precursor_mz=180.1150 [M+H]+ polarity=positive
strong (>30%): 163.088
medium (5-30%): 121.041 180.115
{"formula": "C7H18NO2P", "fragments": "163.088 C7H16O2P+, 121.041 C4H10O2P+", "class": "Organophosphorus compounds", "smiles": "CCCCP(=O)(O)CCCN", "instrument": "Orbitrap ID-X", "collision_energy": "NCE 20"}
